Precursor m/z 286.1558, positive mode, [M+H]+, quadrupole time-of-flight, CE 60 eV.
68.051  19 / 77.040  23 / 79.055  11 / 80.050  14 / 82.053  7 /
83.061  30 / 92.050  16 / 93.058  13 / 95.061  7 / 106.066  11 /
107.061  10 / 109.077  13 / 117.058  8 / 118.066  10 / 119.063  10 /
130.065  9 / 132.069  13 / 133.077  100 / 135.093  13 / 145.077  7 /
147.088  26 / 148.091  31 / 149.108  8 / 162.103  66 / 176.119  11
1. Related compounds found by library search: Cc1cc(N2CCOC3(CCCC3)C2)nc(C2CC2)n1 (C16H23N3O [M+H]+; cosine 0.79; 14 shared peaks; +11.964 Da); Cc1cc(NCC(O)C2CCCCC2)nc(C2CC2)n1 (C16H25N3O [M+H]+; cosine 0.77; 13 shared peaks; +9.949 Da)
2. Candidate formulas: C11H22F3N3S (-0.5 ppm), C16H19N3O2 (+2.8 ppm), C15H24ClNO2 (-3.6 ppm), C8H24ClN7S (-6.0 ppm); 21 CHNOPSFCl formulas within 10 ppm
3. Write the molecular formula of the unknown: C16H19N3O2
4. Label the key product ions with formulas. 162.103 C9H12N3+; 135.093 C8H11N2+; 133.077 C8H9N2+; 132.069 C8H8N2+; 92.050 C6H6N+; 80.050 C5H6N+; 77.040 C6H5+; 68.051 C4H6N+
5. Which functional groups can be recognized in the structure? morpholine; furan; pyrimidine
6. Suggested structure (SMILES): Cc1cc(N2CCOC(c3ccco3)C2)nc(C2CC2)n1
